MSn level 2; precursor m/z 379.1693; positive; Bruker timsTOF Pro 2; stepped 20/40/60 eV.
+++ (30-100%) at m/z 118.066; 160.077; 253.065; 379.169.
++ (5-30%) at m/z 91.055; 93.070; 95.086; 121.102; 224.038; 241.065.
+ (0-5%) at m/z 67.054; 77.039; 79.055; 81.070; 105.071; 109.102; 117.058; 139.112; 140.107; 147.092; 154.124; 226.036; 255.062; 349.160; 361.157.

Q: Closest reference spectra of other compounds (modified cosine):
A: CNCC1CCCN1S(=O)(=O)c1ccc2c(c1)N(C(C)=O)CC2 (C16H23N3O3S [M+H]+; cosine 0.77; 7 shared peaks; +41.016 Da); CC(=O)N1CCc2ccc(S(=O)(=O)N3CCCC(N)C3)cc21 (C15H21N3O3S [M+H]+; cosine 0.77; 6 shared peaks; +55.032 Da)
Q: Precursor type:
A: [M+H]+
Q: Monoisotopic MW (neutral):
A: 378.1613
Q: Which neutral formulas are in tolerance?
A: C19H23F5O2 (+0.5 ppm), C19H26N2O4S (+1.8 ppm), C22H23ClN4 (+2.4 ppm), C25H21F3 (+6.6 ppm), C10H25F2N6O5P (+7.4 ppm); 96 CHNOPSFCl formulas within 10 ppm
Q: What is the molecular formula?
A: C19H26N2O4S
Q: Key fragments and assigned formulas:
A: 224.038 C10H10NO3S+, 160.077 C10H10NO+, 118.066 C8H8N+
Q: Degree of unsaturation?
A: 8
Q: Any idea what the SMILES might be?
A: C12(CCOCC1)CCN(S(=O)(=O)c1ccc3c(c1)N(C(C)=O)CC3)C2C
